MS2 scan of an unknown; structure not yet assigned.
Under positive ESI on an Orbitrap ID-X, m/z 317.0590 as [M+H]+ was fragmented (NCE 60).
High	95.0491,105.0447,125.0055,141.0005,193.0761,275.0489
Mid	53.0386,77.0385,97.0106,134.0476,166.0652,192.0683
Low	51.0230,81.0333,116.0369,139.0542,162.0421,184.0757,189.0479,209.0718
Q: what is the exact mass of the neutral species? 316.0518. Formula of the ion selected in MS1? C15H13N2O4S+. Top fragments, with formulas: 275.0489 C13H11N2O3S+, 141.0005 C6H5O2S+, 125.0055 C6H5OS+. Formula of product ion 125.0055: C6H5OS+. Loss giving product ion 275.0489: C2H2O. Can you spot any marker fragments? 77.0385 = phenyl. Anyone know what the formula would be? C15H12N2O4S. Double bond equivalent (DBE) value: 11. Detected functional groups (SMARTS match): ester; methoxy; benzene ring; pyridine. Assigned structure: COC(=O)c1ccc2c(ccn2S(=O)(=O)c2ccccc2)n1.
